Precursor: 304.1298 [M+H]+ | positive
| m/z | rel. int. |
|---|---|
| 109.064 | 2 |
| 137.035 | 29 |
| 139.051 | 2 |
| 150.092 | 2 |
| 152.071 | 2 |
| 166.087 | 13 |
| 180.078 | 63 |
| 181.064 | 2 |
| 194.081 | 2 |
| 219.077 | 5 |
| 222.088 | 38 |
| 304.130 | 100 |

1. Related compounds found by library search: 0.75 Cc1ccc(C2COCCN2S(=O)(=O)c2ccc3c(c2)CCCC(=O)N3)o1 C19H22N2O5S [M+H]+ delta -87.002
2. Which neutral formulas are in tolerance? C7H19ClFN7O3 (+1.1 ppm), C15H17N3O4 (+2.0 ppm), C12H24ClF2NOS (-3.3 ppm), C14H22ClNO4 (-4.0 ppm); 37 CHNOPSFCl formulas within 10 ppm
3. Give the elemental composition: C15H17N3O4
4. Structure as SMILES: Cc1ccc(C2COCCN2C(=O)c2ccc(=O)n(C)n2)o1
5. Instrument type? Bruker timsTOF Pro 2
6. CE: 20 eV
7. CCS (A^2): 171.8
